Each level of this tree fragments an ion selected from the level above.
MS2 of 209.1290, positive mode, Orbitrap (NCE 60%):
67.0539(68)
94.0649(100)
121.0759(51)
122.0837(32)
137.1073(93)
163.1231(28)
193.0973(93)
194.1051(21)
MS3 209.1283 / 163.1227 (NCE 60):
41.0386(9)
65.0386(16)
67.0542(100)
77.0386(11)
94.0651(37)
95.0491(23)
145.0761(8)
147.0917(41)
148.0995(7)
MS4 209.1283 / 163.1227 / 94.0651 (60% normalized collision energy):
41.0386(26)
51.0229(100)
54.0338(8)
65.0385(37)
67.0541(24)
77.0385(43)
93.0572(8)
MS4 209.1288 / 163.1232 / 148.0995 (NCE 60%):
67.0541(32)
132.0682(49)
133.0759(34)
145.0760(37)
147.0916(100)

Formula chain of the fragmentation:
C11H17N2O2+, minus CH2O2 gives C10H15N2+, minus C4H7N gives C6H8N+
C11H17N2O2+, minus CH2O2 gives C10H15N2+, minus CH3 gives C9H12N2+
adduct	[M+H]+
formula	C11H16N2O2
smiles	CC(C)c1nc2c([nH]1)CC(C(=O)O)CC2
